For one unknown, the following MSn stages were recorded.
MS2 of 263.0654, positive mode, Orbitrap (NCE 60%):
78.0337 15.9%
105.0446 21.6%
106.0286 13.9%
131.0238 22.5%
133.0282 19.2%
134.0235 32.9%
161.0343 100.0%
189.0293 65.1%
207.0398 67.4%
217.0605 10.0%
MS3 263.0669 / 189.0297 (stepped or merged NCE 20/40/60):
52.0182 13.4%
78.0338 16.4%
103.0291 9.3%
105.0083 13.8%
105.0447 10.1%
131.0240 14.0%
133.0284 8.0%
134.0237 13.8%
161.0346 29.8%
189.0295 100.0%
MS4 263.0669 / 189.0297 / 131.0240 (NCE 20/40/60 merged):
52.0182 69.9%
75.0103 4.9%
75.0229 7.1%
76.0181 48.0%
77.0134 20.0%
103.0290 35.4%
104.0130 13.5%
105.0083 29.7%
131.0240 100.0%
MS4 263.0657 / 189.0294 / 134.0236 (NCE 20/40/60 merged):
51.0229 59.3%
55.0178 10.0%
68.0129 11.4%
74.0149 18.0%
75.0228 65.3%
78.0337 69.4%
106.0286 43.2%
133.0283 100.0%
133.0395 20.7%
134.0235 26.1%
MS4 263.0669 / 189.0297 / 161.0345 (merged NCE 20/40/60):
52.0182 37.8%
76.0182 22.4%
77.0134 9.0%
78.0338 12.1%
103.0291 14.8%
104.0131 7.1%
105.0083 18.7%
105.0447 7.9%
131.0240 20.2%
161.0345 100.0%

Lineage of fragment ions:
C12H11N2O5+, minus C3H6O2 gives C9H5N2O3+, minus C2H2O2 gives C7H3N2O+
C12H11N2O5+, minus C3H6O2 gives C9H5N2O3+, minus C2HNO gives C7H4NO2+
C12H11N2O5+, minus C3H6O2 gives C9H5N2O3+, minus CO gives C8H5N2O2+
What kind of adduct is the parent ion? [M+H]+. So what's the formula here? C12H10N2O5. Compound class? Diazanaphthalenes / Benzodiazines. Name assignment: cinoxacin. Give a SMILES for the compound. CCn1nc(C(=O)O)c(=O)c2cc3c(cc21)OCO3.
